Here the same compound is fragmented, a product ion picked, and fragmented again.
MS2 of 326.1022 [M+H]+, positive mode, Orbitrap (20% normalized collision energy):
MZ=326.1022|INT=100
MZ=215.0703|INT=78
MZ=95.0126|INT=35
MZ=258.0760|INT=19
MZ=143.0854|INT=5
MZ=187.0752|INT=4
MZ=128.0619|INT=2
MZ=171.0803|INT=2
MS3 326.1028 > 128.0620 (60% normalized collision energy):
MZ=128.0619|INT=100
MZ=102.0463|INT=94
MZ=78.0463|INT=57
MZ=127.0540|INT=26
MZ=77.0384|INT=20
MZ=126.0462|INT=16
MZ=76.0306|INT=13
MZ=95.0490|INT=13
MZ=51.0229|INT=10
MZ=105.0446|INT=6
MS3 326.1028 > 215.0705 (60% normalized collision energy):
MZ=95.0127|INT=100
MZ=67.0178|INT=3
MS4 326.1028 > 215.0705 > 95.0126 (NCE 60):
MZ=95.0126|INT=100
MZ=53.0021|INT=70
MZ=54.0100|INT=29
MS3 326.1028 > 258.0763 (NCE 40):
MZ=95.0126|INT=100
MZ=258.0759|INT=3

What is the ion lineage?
C18H16NO5+ -(C5H5NO2)-> C13H11O3+ -(C8H8O)-> C5H3O2+
C18H16NO5+ -(C4H4O)-> C14H12NO4+
- Which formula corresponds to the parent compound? C18H15NO5
- Assigned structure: O=C(NCCc1ccc(OC(=O)c2ccco2)cc1)c1ccco1
- Identified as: 4-[2-(2-furoylamino)ethyl]phenyl 2-furoate
